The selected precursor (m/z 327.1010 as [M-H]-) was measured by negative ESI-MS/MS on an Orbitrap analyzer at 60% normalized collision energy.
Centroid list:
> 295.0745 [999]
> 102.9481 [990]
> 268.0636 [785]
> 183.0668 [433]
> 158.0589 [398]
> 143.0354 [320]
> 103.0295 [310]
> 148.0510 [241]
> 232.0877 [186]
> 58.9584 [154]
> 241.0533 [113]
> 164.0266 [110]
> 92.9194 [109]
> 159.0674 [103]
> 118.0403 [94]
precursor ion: C17H16ClN4O-
formula: C17H17ClN4O
groups: methoxy; benzene ring; pyridine; pyrimidine; aryl chloride
smiles: COC(C)(CNc1ncnc2cnccc12)c1cccc(Cl)c1
